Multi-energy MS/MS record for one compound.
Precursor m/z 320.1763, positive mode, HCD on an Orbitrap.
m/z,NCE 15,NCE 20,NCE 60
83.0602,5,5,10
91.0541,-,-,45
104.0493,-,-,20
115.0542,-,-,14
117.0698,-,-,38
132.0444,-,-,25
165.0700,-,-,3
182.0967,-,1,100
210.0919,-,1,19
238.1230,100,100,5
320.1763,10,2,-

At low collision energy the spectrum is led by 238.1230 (C16H16NO+); at high energy, 182.0967 (C13H12N+) takes over.
Q: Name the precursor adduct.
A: [M+H]+
Q: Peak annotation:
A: 238.1230 C16H16NO+; 210.0919 C14H12NO+; 182.0967 C13H12N+; 132.0444 C8H6NO+; 104.0493 C7H6N+; 83.0602 C4H7N2+
Q: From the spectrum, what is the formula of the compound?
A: C20H21N3O
Q: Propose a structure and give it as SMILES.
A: Cc1nccn1CCC(C(N)=O)(c1ccccc1)c1ccccc1
Q: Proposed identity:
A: Imidafenacin
